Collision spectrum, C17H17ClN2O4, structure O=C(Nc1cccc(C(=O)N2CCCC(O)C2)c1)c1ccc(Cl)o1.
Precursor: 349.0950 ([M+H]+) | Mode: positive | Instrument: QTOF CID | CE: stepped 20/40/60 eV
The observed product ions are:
mz,intensity,formula
128.974,471,C5H2ClO2+
156.045,155,C10H6NO+
157.052,138,
164.027,186,
184.040,166,C11H6NO2+
212.035,137,C12H6NO3+
220.016,165,C11H7ClNO2+
248.011,999,C12H7ClNO3+
331.085,130,C17H16ClN2O3+
349.095,346,C17H18ClN2O4+
Collision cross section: 182.9
